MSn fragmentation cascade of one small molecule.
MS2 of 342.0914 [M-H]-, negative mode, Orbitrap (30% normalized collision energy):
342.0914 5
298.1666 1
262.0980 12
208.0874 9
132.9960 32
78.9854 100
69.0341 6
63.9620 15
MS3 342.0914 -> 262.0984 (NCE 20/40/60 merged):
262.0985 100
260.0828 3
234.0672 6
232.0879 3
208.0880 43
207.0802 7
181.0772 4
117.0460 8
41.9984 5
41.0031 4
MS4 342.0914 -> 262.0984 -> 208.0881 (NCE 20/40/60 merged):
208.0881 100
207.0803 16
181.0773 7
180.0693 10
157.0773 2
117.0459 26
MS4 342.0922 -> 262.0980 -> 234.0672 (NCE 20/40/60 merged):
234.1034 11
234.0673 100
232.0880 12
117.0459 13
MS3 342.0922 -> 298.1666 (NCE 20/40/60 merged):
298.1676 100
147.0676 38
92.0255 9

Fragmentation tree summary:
C17H16N3O3S- -(CH4O2S)-> C16H12N3O- -(C3H2O)-> C13H10N3-
C17H16N3O3S- -(CH4O2S)-> C16H12N3O- -(C2H4)-> C14H8N3O-
formula	C17H17N3O3S
smiles	CS(=O)(=O)CCC(=O)Nc1ccc(-n2cnc3ccccc32)cc1
